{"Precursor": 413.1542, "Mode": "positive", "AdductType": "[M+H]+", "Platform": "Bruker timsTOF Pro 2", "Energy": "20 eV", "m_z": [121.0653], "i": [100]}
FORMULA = C22H24N2O4S
FRAGMENTS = 121.0653 C8H9O+
SMILES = COc1ccc(CN(Cc2ncc(-c3ccccc3)o2)C2CCS(=O)(=O)C2)cc1
